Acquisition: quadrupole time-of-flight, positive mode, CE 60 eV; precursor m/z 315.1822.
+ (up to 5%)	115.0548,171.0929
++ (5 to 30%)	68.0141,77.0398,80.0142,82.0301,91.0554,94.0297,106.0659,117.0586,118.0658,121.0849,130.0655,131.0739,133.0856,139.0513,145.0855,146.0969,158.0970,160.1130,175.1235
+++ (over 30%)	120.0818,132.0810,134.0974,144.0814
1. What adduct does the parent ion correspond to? [M+H]+
2. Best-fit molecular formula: C17H22N4O2
3. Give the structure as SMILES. COCc1nc(O)cc(N2CCC(c3ccc(C)nc3)CC2)n1
